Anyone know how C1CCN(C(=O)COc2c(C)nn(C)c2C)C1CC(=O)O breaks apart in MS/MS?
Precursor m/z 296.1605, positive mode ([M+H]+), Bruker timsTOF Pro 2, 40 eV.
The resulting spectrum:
70.0652;1.00 <C4H8N+>
98.0604;0.36 <C5H8NO+>
100.0758;0.29 <C5H10NO+>
109.0763;0.34 <C6H9N2+>
112.0759;0.32 <C6H10NO+>
114.0551;0.83 <C5H8NO2+>
123.0918;0.25 <C7H11N2+>
125.0712;0.71 <C6H9N2O+>
127.0871;0.43 <C6H11N2O+>
128.0711;0.38 <C6H10NO2+>
139.0870;0.67 <C7H11N2O+>
142.0866;0.26 <C7H12NO2+>
Ion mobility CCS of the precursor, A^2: 162.2
